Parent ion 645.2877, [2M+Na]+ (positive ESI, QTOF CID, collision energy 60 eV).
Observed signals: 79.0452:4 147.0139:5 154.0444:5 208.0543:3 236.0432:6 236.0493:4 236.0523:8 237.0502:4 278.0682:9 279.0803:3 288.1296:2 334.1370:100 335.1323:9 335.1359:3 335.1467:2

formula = C14H21N3O5
fragments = 334.1370 C14H21N3NaO5+; 237.0502 C10H9N2O5+
groups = carboxylic acid, amide, morpholine
smiles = CC(C)(C)c1noc(CCC(=O)N2CCOC(C(=O)O)C2)n1
name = 4-[3-(3-tert-butyl-1,2,4-oxadiazol-5-yl)propanoyl]morpholine-2-carboxylic acid
